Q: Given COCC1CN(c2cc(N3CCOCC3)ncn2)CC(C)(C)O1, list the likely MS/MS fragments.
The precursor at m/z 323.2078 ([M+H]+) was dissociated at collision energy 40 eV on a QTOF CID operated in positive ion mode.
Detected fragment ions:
mz 323.2082 intens 100 / mz 219.1248 intens 34 / mz 193.1093 intens 30 / mz 279.1821 intens 28 /
mz 305.1981 intens 13 / mz 291.1823 intens 13 / mz 247.1559 intens 13 / mz 251.1512 intens 11 /
mz 235.1558 intens 8 / mz 273.1717 intens 8 / mz 149.0829 intens 6 / mz 231.1251 intens 4
CCS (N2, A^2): 180.6
